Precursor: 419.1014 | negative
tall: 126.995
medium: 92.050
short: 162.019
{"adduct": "[M+HCOO]-", "formula": "C19H19ClN2O4", "fragments": "126.995 C6H4ClO-; 92.050 C6H6N-", "smiles": "O=C(O)c1cccc(NC(=O)N2CCC(Oc3ccccc3Cl)CC2)c1", "instrument": "Orbitrap ID-X", "collision_energy": "NCE 60"}
